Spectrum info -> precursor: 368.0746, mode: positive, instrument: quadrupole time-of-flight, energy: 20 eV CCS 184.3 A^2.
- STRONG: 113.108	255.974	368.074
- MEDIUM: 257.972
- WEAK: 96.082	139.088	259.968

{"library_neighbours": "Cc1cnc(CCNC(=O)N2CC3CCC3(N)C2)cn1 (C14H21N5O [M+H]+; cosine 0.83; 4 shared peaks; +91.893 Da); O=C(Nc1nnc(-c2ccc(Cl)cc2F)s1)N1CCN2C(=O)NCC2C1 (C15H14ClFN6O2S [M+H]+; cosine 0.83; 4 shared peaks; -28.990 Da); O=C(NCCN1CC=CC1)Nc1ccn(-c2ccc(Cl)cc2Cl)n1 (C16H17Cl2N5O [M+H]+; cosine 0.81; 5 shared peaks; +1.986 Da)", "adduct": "[M+H]+", "formula": "C15H15ClFN5OS", "smiles": "c1(Cl)cccc(F)c1-c1nnc(NC(=O)N2CC3CCC2CN3)s1", "name": "N-[5-(2-chloro-6-fluorophenyl)-1,3,4-thiadiazol-2-yl]-2,5-diazabicyclo[2.2.2]octane-2-carboxamide"}
